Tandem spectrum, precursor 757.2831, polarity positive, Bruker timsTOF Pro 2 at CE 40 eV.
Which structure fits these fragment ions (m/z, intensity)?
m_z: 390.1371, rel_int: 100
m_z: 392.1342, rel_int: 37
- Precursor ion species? [2M+Na]+
- Composition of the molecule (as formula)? C18H23ClFN3O2
- Calculated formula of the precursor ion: C36H46Cl2F2N6NaO4+
- Unsaturation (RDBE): 8
